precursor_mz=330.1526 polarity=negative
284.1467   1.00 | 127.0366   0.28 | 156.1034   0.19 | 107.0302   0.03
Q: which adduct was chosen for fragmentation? [M+HCOO]-. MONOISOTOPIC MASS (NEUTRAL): 285.1540. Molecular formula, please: C15H21F2NO2. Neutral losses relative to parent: CH2O2 (formic acid from the adduct) to 284.1467. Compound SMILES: CC(C)(C)CC(CO)NC(=O)Cc1ccc(F)c(F)c1. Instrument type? Bruker timsTOF Pro 2. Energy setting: 20/40/60 eV combined. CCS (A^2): 175.5.
